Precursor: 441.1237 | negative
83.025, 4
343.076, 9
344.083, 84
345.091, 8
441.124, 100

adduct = [M-H]-
neutral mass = 442.1311
formula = C21H22N4O5S
smiles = Cc1nc(COc2ccc(C(=O)Nc3ccc(S(=O)(=O)N(C)C4CC4)cc3)cc2)no1
instrument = Orbitrap ID-X
collision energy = NCE 20%
